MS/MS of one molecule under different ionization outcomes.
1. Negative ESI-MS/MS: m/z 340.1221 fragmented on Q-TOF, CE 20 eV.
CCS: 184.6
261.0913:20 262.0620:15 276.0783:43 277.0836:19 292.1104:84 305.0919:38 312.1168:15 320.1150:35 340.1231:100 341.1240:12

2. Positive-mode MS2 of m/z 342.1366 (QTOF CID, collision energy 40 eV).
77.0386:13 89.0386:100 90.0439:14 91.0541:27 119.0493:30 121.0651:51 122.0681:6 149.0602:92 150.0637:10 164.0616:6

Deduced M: 341.1294 from 340.1221 as [M-H]-, 341.1293 from 342.1366 as [M+H]+.
Formula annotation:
C17H16FN5O2
List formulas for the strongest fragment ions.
from the [M-H]- precursor, 320.1150 C17H14N5O2-; 305.0919 C16H11N5O2-
Proposed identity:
N-[2-fluoro-5-(5-methyl-1H-1,2,3,4-tetrazol-1-yl)phenyl]-3-(methoxymethyl)benzamide
SMILES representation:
COCc1cccc(C(=O)Nc2cc(-n3nnnc3C)ccc2F)c1
